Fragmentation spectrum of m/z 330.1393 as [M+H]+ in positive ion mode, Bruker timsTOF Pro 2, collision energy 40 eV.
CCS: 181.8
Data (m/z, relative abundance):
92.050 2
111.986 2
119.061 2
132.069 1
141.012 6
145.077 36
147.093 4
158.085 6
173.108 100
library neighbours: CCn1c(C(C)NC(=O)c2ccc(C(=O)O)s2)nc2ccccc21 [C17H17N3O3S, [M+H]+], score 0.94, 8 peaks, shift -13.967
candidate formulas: C16H19N5OS (+3.0 ppm), C13H17F2N5O3 (+6.3 ppm), C13H29ClNO2PS (-7.6 ppm); 45 CHNOPSFCl formulas within 10 ppm
formula: C16H19N5OS
fragments: 173.108 C11H13N2+, 145.077 C9H9N2+, 141.012 C5H5N2OS+
smiles: c1cccc2c1nc(C(C)NC(=O)c1csc(CN)n1)n2CC
